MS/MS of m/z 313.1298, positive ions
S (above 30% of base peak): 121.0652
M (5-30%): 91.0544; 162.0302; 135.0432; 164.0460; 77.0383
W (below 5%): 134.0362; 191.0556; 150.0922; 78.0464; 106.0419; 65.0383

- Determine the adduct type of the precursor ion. [M+H]+
- Monoisotopic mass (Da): 312.1222
- Formulas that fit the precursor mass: C16H16N4O3 (+0.9 ppm), C15H21ClN2O3 (-5.0 ppm), C14H13FN8 (-7.0 ppm), C12H22ClFN2O4 (-8.6 ppm); 41 CHNOPSFCl formulas within 10 ppm
- Give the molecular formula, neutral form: C16H16N4O3
- List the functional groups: amide; methoxy; benzene ring; pyridine; imidazole
- What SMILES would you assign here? [nH]1c(=O)[nH]c2ncc(C(=O)N(C)Cc3cccc(OC)c3)cc12
- MS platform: Bruker timsTOF Pro 2
- Collision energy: 40 eV
- Collision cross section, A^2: 176.9
